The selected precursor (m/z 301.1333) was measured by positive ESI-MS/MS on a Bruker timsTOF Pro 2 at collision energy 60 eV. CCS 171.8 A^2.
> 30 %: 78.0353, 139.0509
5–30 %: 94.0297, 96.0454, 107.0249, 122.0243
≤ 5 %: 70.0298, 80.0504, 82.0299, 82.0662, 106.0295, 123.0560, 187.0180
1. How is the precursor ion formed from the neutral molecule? [M+H]+
2. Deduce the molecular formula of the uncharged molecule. C12H20N4O3S
3. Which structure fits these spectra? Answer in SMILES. CNC1CCCN(S(=O)(=O)c2cc(C(N)=O)n(C)c2)C1
